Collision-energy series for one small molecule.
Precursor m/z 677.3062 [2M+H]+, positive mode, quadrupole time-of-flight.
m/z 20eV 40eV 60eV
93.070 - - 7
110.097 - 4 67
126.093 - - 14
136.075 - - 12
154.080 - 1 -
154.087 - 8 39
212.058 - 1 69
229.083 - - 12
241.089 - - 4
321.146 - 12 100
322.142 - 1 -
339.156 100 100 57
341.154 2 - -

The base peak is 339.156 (C17H19N6O2+) when the collision energy is low and 321.146 (C17H17N6O+) when it is high.
Q: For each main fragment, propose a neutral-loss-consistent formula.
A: 339.156 C17H19N6O2+; 321.146 C17H17N6O+; 229.083 C10H9N6O+; 212.058 C10H6N5O+; 154.087 C8H12NO2+; 136.075 C8H10NO+; 126.093 C7H12NO+; 110.097 C7H12N+
Q: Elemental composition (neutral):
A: C17H18N6O2
Q: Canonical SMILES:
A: N#Cc1cccnc1-n1cc(NC(=O)N2CCC3CCC(O)C32)cn1
